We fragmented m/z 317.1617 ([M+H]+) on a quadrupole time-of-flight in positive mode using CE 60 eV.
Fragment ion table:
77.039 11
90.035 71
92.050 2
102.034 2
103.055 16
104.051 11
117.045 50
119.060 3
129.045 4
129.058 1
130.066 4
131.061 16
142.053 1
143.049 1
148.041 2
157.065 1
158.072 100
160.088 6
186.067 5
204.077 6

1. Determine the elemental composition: C16H20N4O3
2. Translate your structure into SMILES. Cc1nc(-c2cccc(C(=O)OC(C)C(=O)NC(C)C)c2)n[nH]1
